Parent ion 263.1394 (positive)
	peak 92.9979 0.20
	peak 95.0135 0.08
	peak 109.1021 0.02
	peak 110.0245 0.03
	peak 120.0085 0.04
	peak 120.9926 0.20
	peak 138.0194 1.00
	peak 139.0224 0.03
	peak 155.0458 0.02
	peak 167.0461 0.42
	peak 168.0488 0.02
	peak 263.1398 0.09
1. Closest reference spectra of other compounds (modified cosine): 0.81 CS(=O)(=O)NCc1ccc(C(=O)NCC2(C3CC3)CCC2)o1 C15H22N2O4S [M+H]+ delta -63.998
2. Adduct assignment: [M+H-H2O]+
3. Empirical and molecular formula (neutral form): C14H20N2O4
4. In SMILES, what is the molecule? CC1(C)CCCC1(O)CNC(=O)c1cc(C(N)=O)co1
5. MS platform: Bruker timsTOF Pro 2
6. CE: 20/40/60 eV combined
